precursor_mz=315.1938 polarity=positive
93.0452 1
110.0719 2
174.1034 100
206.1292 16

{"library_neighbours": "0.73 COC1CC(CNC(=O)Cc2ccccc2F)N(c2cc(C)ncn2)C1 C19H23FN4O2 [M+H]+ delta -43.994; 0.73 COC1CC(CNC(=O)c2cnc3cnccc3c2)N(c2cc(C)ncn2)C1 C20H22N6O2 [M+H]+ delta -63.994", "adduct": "[M+H]+", "candidate_formulas": "C18H25F3O (+2.5 ppm), C16H22N6O (+3.2 ppm), C10H24F2N6O3 (-4.0 ppm), C11H28FN4O3P (-5.7 ppm); 22 CHNOPSFCl formulas within 10 ppm", "formula": "C16H22N6O", "precursor_ion": "C16H23N6O+", "fragments": "206.1292 C11H16N3O+; 174.1034 C10H12N3+", "smiles": "COC1CC(c2nnc3n2CCC3)N(c2ncc(C)c(C)n2)C1", "name": "2-[(2S,4R)-4-methoxy-2-{5H,6H,7H-pyrrolo[2,1-c][1,2,4]triazol-3-yl}pyrrolidin-1-yl]-4,5-dimethylpyrimidine", "instrument": "Bruker timsTOF Pro 2", "collision_energy": "40 eV", "ccs": "176.3"}
